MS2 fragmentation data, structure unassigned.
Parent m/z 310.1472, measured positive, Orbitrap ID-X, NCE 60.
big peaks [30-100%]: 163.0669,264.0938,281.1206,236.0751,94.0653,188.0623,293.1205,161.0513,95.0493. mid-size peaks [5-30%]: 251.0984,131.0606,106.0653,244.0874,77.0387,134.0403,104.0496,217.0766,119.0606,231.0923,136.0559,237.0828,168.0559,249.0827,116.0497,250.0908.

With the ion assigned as [M+H]+, the free molecule has mass 310.1472 - 1.0073 = 309.1399.
5 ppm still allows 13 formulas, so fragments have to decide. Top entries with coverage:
C16H23NO3S +0.2 ppm, 71%
C14H17F2N5O -0.6 ppm, 68%
C17H16FN5 +3.1 ppm, 94%
C10H24N5O2PS +3.5 ppm, 90%
Of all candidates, C17H16FN5 explains the product ions best (+3.1 ppm, RDBE 12).
Assign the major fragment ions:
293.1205 C17H14FN4+, loss of ammonia (H3N)
281.1206 C16H14FN4+, loss of CH3N
264.0938 C16H11FN3+, loss of CH6N2
244.0874 C16H10N3+, loss of CH7FN2
188.0623 C10H7FN3+, loss of C7H10N2
106.0653 C7H8N+, loss of C10H9FN4
104.0496 C7H6N+, loss of C10H11FN4
94.0653 C6H8N+, loss of C11H9FN4
77.0387 C6H5+, loss of C11H12FN5; phenyl
Possible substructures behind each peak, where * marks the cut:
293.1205 *Cc1ccc(Nc2ncc(F)c(Nc3ccccc3)n2)cc1
281.1206 *c1ccc(Nc2ncc(F)c(Nc3ccccc3)n2)cc1
188.0623 *c1ncc(F)c(Nc2ccccc2)n1
106.0653 *c1ccc(CN)cc1
Annotation: NCc1ccc(Nc2ncc(F)c(Nc3ccccc3)n2)cc1, C17H16FN5
What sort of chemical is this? Benzenoids > Benzene and substituted derivatives > Phenylmethylamines
